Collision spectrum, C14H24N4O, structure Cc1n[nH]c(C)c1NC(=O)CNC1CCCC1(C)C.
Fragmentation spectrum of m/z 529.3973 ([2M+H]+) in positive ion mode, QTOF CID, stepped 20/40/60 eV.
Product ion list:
strong (>30%): 169.109 265.203
medium (5-30%): 112.087 126.128
weak (<5%): 122.070
